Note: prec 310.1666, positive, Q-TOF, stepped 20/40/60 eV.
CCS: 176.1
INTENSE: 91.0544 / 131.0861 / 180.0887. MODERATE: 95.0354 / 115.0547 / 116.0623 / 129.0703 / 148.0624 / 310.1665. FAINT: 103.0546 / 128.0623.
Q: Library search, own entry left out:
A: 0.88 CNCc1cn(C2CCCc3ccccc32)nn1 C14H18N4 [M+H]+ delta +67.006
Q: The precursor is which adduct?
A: [M+H]+
Q: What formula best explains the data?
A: C17H19N5O
Q: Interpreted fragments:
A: 180.0887 C7H10N5O+; 148.0624 C6H6N5+; 131.0861 C10H11+; 129.0703 C10H9+; 116.0623 C9H8+; 115.0547 C9H7+; 103.0546 C8H7+; 91.0544 C7H7+
Q: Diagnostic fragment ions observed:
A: 91.0544 = benzyl/tropylium
Q: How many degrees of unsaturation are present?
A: 11
Q: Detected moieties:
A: methoxy, benzene ring, pyrimidine
Q: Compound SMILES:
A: COCc1cc(NCC2CC2c2ccccc2)n2ncnc2n1
